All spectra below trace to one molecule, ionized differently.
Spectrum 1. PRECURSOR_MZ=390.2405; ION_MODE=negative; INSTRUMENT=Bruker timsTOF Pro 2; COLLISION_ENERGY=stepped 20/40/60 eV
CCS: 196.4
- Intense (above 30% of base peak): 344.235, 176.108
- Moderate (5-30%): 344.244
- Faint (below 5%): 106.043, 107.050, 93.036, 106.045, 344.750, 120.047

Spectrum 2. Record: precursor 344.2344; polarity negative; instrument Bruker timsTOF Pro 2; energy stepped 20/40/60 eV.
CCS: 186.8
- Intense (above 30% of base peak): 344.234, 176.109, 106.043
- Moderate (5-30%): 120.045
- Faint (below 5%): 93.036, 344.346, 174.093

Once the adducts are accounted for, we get 345.2423 from 390.2405 as [M+HCOO]-; 345.2417 from 344.2344 as [M-H]-.
FORMULA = C20H31N3O2
FRAGMENTS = from the [M-H]- precursor, 176.109 C11H14NO-, 120.045 C7H6NO-, 93.036 C6H5O-
SMILES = CC1CCCCN1CCNC(=O)N(Cc1cccc(O)c1)CC1CC1
